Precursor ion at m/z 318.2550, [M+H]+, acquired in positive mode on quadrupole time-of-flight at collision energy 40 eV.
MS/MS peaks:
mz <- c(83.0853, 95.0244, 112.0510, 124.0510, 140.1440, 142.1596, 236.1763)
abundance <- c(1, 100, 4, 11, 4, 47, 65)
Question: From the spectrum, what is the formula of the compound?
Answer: C19H31N3O
Question: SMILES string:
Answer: CC(C)(C)CC1CCN(C(=O)c2ccn(C3CCCCC3)n2)C1
